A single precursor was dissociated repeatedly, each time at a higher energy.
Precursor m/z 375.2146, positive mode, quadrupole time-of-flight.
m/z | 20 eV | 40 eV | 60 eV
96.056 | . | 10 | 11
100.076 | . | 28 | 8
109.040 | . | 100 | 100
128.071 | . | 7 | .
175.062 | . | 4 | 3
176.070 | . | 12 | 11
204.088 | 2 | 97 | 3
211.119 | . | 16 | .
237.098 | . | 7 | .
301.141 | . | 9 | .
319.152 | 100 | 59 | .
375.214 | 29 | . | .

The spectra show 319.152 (C14H19N6O3+) as the strongest signal at low energy, with 109.040 (C5H5N2O+) taking its place at high energy.
ADDUCT	[M+H]+
FORMULA	C18H26N6O3
SMILES	Cc1nn(C(C)(C)C)cc1C(=O)Nc1cnn(CC(=O)N2CCOCC2)c1
